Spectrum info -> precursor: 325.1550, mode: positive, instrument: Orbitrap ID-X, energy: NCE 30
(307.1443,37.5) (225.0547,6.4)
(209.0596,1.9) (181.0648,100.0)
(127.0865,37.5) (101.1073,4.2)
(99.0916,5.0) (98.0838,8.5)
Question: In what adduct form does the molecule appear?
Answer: [M+H]+
Question: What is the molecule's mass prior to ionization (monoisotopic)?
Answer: 324.1474
Question: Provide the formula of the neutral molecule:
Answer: C19H20N2O3
Question: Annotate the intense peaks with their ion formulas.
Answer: 307.1443 C19H19N2O2+, 225.0547 C14H9O3+, 181.0648 C13H9O+, 127.0865 C6H11N2O+, 98.0838 C5H10N2+
Question: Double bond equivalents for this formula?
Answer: 11
Question: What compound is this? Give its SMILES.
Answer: CN1CCN(C(=O)c2ccccc2-c2ccccc2C(=O)O)CC1
